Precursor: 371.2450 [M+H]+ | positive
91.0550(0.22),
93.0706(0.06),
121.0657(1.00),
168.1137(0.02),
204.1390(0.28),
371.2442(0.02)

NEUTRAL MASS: 370.2369
FORMULA: C21H30N4O2
FRAGMENTS: 204.1390 C13H18NO+, 121.0657 C8H9O+, 93.0706 C7H9+, 91.0550 C7H7+
SMILES: COc1ccccc1CN1CCCC(n2ncc(N(C)C(C)C)cc2=O)C1
INSTRUMENT: Bruker timsTOF Pro 2
COLLISION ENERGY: 40 eV
CCS: 193.8
